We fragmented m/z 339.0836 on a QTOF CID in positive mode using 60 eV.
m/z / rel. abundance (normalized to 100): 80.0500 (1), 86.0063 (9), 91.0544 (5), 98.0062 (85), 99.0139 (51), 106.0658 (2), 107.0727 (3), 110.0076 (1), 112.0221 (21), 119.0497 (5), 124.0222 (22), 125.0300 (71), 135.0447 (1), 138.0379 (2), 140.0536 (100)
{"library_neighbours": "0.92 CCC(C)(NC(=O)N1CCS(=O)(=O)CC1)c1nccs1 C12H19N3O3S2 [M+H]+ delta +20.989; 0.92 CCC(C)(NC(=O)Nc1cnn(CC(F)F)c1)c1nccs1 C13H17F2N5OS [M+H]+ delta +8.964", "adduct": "[M+H]+", "neutral_mass": "338.0759", "candidate_formulas": "C15H18N2O3S2 (+1.3 ppm), C20H15FO2S (-4.0 ppm), C14H13F2N4O2P (+5.6 ppm); 107 CHNOPSFCl formulas within 10 ppm", "formula": "C15H18N2O3S2", "precursor_ion": "C15H19N2O3S2+", "fragments": "140.0536 C7H10NS+, 125.0300 C6H7NS+, 124.0222 C6H6NS+", "diagnostic_ions": "91.0544 = benzyl/tropylium", "groups": "sulfonamide, benzene ring, thiazole", "smiles": "c12ccc(S(=O)(=O)NC(C)(CC)c3nccs3)cc1CCO2"}
